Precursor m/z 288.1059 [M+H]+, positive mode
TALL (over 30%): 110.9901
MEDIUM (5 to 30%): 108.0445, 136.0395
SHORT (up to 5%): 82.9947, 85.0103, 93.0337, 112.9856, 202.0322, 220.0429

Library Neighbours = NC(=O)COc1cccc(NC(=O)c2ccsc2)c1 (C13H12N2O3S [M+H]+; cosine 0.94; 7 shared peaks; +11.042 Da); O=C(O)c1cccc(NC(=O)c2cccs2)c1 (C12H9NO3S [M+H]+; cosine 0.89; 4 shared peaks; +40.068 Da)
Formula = C16H17NO2S
Groups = amide; benzene ring; thiophene
Smiles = O=C(Nc1cccc(OC2CCCC2)c1)c1ccsc1
Instrument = Bruker timsTOF Pro 2
Collision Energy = 40 eV
Ccs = 173.1
